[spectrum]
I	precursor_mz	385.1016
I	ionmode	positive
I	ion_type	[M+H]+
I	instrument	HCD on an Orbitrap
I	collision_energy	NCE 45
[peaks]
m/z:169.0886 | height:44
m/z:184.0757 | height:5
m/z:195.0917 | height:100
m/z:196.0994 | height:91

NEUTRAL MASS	384.0944
FORMULA	C20H17FN2O3S
FRAGMENTS	195.0917 C13H11N2+
GROUPS	methoxy, aniline nitrogen, sulfonamide, benzene ring, pyridine, aryl fluoride
SMILES	COc1ccc(F)cc1S(=O)(=O)N1CCc2cc(-c3ccncc3)ccc21
